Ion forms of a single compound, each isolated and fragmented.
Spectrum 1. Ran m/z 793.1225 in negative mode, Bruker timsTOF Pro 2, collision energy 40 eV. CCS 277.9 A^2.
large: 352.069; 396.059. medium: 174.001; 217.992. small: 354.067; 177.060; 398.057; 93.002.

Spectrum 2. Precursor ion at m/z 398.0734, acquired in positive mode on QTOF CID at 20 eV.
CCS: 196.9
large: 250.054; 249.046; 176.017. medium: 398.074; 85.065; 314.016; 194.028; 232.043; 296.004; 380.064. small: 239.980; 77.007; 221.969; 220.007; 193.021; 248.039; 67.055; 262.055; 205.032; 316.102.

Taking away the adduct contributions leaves 397.0649 from 793.1225 as [2M-H]-; 397.0661 from 398.0734 as [M+H]+.
formula	C17H19NO6S2
fragments	from the [2M-H]- precursor, 352.069 C16H18NO4S2-; 217.992 C10H4NO3S-; 174.001 C9H4NOS-
smiles	CC(C(=O)Nc1ccc2sc(C(=O)O)cc2c1)S(=O)(=O)C1CCOCC1
name	5-[2-(oxane-4-sulfonyl)propanamido]-1-benzothiophene-2-carboxylic acid
